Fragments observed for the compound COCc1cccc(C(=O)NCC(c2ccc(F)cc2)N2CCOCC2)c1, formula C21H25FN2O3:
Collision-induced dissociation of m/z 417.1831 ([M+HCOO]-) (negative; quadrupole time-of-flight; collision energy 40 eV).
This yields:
371.1805 / 413
371.1691 / 143
194.0972 / 62
164.0752 / 42
164.0671 / 182
136.0574 / 999
Ion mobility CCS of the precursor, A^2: 201.8
